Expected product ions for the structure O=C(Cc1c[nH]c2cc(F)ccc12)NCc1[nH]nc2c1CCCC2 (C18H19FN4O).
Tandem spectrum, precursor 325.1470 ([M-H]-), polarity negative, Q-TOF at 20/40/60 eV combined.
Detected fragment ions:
114.055=100
123.024=3
146.037=2
146.041=4
148.056=13
150.103=7
151.019=2
164.050=3
178.067=3
191.063=32
280.038=2
280.098=29
325.147=91
CCS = 181.5
